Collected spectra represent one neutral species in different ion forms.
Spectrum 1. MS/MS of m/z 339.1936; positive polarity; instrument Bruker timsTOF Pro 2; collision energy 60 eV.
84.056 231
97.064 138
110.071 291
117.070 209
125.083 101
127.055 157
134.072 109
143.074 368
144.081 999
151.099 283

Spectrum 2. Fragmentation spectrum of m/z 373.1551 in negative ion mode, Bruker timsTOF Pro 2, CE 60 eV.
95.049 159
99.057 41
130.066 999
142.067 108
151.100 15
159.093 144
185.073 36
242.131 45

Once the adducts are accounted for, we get 338.1863 from 339.1936 as [M+H]+, 338.1857 from 373.1551 as [M+Cl]-.
- Anyone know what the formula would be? C18H22N6O
- Fragmentation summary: from the [M+H]+ precursor, 151.099 C7H11N4+, 144.081 C10H10N+, 143.074 C10H9N+, 110.071 C5H8N3+, 84.056 C3H6N3+
- Molecular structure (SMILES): Cc1nnc2n1CC(C(=O)NCCc1cc3ccccc3[nH]1)N(C)C2
